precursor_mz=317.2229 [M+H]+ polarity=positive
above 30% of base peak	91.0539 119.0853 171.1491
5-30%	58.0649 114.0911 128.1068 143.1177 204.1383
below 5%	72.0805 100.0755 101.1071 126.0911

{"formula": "C19H28N2O2", "precursor_ion": "C19H29N2O2+", "fragments": "204.1383 C13H18NO+; 171.1491 C9H19N2O+; 119.0853 C9H11+; 114.0911 C6H12NO+; 91.0539 C7H7+", "diagnostic_ions": "91.0539 = benzyl/tropylium", "groups": "amide, tertiary amine, benzene ring", "smiles": "C1CCN(C(=O)C(CC)c2ccccc2)CCN1C1CCOC1", "instrument": "Orbitrap ID-X", "collision_energy": "45% (normalized)"}
